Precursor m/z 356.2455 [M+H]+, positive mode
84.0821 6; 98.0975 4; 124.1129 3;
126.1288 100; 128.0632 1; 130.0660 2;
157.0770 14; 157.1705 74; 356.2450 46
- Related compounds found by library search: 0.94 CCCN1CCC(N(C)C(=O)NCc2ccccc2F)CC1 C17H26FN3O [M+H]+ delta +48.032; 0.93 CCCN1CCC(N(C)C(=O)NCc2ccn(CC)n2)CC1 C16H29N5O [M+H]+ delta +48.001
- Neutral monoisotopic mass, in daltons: 355.2372
- Possible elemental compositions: C20H29N5O (+2.9 ppm), C14H31F2N5O3 (-3.6 ppm), C17H35F2NO2S (+7.2 ppm), C14H34FN5O2S (-9.9 ppm); 18 CHNOPSFCl formulas within 10 ppm
- Deduce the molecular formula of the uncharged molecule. C20H29N5O
- Can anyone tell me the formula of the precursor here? C20H30N5O+
- Which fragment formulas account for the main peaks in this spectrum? 157.1705 C9H21N2+, 157.0770 C10H9N2+, 126.1288 C8H16N+
- what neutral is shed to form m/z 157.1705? C11H9N3O
- Structure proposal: CCCN1CCC(N(C)C(=O)NCc2ccc(-n3cccn3)cc2)CC1
- Instrument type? Bruker timsTOF Pro 2
- Which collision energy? 20/40/60 eV combined
- CCS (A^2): 186.2
